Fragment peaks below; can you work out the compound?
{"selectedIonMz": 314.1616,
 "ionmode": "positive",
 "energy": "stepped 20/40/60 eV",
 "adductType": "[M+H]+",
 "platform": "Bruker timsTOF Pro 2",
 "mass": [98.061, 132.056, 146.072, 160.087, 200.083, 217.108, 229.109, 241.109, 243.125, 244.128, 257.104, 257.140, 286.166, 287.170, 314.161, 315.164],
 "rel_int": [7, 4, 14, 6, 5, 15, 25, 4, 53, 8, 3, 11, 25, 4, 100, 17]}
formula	C16H19N5O2
smiles	CCc1cc(=O)[nH]c(-c2ccc(N3CCN(C)C(=O)C3)nc2)n1
